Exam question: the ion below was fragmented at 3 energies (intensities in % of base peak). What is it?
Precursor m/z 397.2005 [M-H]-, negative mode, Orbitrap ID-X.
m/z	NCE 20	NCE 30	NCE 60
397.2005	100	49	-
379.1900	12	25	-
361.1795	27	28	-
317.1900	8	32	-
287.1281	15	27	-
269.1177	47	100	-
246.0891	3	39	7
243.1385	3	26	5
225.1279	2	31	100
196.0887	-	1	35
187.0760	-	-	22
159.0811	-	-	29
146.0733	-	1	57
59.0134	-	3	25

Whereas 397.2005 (C24H29O5-) is the most intense fragment under gentle conditions, 225.1279 (C16H17O-) prevails under harsh ones.
Question: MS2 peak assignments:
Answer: 379.1900 C24H27O4-, 361.1795 C24H25O3-, 317.1900 C23H25O-, 287.1281 C17H19O4-, 269.1177 C17H17O3-, 246.0891 C14H14O4-, 243.1385 C16H19O2-, 225.1279 C16H17O-
Question: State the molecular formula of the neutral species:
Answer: C24H30O5
Question: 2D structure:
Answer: CC#CCC(C)C(O)C=CC1C(O)CC2Oc3c(CCCC(=O)O)cccc3C21
Question: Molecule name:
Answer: beraprost
